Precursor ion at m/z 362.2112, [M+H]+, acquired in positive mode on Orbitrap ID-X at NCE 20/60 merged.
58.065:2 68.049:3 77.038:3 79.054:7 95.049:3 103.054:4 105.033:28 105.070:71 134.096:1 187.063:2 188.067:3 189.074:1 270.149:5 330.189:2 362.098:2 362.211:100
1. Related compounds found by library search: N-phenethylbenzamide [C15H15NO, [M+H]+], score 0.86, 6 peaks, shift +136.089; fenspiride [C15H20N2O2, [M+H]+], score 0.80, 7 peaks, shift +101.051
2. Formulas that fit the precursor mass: C14H25F2N7O2 (+0.4 ppm), C24H27NO2 (-0.7 ppm), C19H27F4NO (+2.9 ppm), C18H33Cl2N3 (-3.4 ppm); 18 CHNOPSFCl formulas within 5 ppm
3. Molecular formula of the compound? C24H27NO2
4. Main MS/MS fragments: 270.149 C17H20NO2+; 105.070 C8H9+; 105.033 C7H5O+; 103.054 C8H7+; 95.049 C6H7O+; 79.054 C6H7+
5. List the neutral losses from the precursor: C7H8 (toluene) to 270.149
6. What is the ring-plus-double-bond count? 12
7. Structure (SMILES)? O=C(OC1C2CCC1C1CN(CCc3ccccc3)CC12)c1ccccc1
